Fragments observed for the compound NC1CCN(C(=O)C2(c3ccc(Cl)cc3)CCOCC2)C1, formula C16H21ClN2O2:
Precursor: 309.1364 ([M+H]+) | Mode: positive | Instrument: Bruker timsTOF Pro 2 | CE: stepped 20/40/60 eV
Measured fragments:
30-100%: 125.016, 137.016, 165.047, 195.058, 309.137
5-30%: 115.055, 129.071, 130.079, 139.032, 142.078, 151.031, 177.047
